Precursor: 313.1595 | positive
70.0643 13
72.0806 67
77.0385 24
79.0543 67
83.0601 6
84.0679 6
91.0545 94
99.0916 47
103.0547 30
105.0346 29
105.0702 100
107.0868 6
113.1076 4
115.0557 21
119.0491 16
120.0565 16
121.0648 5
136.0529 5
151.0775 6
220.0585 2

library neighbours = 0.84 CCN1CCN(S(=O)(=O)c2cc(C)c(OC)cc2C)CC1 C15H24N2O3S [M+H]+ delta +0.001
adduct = [M+H]+
formula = C15H24N2O3S
fragments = 105.0702 C8H9+, 91.0545 C7H7+, 72.0806 C4H10N+
smiles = CCN1CCN(S(=O)(=O)c2ccc(OC)c(C)c2C)CC1
instrument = Bruker timsTOF Pro 2
collision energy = 60 eV
